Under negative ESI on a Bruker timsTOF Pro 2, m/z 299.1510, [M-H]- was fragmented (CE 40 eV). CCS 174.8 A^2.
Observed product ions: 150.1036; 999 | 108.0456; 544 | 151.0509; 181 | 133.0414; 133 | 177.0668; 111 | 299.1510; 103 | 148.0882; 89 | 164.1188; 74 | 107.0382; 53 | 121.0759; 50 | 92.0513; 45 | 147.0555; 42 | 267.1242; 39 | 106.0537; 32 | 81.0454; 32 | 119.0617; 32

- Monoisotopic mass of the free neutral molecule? 300.1586
- Which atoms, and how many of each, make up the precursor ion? C16H19N4O2-
- Label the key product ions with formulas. 177.0668 C9H9N2O2-; 151.0509 C7H7N2O2-; 150.1036 C8H12N3-; 133.0414 C7H5N2O-; 108.0456 C6H6NO-
- Deduce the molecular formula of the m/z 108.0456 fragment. C6H6NO-
- Loss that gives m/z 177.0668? C7H10N2
- Composition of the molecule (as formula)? C16H20N4O2
- Rings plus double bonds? 9
- Predicted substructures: amide; methoxy; pyridine; piperidine; imidazole
- Compound: 3-[3-(1H-imidazol-2-yl)piperidine-1-carbonyl]-2-methoxy-6-methylpyridine
- SMILES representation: COc1nc(C)ccc1C(=O)N1CCCC(c2ncc[nH]2)C1
